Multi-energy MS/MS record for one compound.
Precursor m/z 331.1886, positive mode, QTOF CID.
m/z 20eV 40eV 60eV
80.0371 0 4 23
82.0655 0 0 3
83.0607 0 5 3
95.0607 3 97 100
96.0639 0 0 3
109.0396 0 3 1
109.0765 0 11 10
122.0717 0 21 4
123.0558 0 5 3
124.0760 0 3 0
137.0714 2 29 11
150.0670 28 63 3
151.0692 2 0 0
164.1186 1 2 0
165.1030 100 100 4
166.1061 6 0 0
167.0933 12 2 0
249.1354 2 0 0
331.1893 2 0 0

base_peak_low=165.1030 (C9H13N2O+); base_peak_high=95.0607 (C5H7N2+)
What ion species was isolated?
[M+H]+
Annotate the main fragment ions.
167.0933 C7H11N4O+, 165.1030 C9H13N2O+, 150.0670 C7H8N3O+, 137.0714 C7H9N2O+, 122.0717 C6H8N3+, 109.0765 C6H9N2+, 95.0607 C5H7N2+, 80.0371 C4H4N2+
Composition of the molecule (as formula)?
C16H22N6O2
In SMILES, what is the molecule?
CN(C)c1cnc(C(=O)NC2CCCOC2c2cnn(C)c2)cn1
